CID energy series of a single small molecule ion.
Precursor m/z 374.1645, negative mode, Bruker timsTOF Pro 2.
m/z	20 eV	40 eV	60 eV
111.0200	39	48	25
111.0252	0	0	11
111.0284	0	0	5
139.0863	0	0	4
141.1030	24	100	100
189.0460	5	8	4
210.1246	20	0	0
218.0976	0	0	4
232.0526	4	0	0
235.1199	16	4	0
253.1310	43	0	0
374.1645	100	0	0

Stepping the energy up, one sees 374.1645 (C18H21FN5O3-) lose its lead to 141.1030 (C7H13N2O-).
- So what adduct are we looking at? [M-H]-
- Interpreted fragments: 235.1199 C11H15N4O2-, 210.1246 C10H16N3O2-, 141.1030 C7H13N2O-
- Which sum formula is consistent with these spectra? C18H22FN5O3
- Structural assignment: c1c(F)cccc1-c1noc(C(C)NC(=O)N2CCCC(CC(N)=O)C2)n1
